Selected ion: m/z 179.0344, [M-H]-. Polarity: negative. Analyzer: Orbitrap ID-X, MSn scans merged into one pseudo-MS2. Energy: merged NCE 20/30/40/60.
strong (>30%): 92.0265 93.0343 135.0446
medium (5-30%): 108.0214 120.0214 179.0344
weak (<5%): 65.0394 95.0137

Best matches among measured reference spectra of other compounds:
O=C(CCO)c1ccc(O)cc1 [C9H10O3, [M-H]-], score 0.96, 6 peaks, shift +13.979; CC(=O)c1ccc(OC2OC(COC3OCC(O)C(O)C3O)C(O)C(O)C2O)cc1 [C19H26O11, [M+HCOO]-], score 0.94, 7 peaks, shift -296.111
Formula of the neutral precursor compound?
C9H8O4
Main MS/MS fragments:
135.0446 C8H7O2-, 93.0343 C6H5O-, 92.0265 C6H4O-
What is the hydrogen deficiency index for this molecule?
6
Class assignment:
Organic oxygen compounds > Organooxygen compounds > Carbonyl compounds
Compound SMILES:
CC(=O)c1ccc(O)c(C(=O)O)c1
Name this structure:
5-Acetylsalicylic acid
